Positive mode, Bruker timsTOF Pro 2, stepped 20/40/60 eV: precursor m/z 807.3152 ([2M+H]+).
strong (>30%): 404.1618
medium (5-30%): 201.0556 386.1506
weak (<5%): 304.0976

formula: C23H21N3O4
fragments: 404.1618 C23H22N3O4+, 386.1506 C23H20N3O3+, 201.0556 C12H9O3+
groups: amide, benzene ring, pyrazole
smiles: Cc1ccc2c(=O)cc(C(=O)Nc3c(C)n(C)n(-c4ccccc4)c3=O)oc2c1C
